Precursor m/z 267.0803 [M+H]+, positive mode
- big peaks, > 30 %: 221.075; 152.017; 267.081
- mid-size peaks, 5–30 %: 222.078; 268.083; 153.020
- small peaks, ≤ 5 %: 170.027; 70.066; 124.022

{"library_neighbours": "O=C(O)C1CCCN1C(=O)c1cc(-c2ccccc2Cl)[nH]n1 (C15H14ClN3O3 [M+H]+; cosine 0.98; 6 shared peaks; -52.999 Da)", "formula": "C12H14N2O3S", "fragments": "221.075 C11H13N2OS+; 152.017 C7H6NOS+", "smiles": "O=C(O)C1CCCN1C(=O)c1csc(C2CC2)n1", "instrument": "Bruker timsTOF Pro 2", "collision_energy": "20 eV", "ccs": "156.8"}
